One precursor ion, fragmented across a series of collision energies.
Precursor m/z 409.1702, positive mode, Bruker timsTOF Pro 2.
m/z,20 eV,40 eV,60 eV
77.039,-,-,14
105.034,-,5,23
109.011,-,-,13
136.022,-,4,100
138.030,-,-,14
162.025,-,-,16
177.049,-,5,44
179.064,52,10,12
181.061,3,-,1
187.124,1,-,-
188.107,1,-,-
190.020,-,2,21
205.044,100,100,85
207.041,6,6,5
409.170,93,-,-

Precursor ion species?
[M+H]+
Main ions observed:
205.044 C10H9N2OS+, 190.020 C9H6N2OS+, 179.064 C9H11N2S+, 177.049 C9H9N2S+, 162.025 C8H6N2S+, 105.034 C7H5O+, 77.039 C6H5+
What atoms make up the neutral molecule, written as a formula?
C22H24N4O2S
Predicted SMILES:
Cc1nc(-c2cc(C(=O)NC3CCN(C(=O)c4ccccc4)CC3)n(C)c2)cs1
